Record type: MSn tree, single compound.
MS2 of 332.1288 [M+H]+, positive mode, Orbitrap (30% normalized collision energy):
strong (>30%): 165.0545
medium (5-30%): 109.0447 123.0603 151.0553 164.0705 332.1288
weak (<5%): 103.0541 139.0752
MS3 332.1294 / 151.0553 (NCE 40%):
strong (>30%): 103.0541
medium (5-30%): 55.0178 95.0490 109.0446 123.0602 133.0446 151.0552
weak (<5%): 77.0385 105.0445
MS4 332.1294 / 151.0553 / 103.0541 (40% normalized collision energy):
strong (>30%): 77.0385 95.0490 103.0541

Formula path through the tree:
C18H19FNO4+, minus C9H11NO3 gives C9H8FO+, minus CHFO gives C8H7+
Formula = C18H18FNO4
Smiles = COc1ccc(C(=O)NC2(c3ccccc3F)COC2)cc1OC
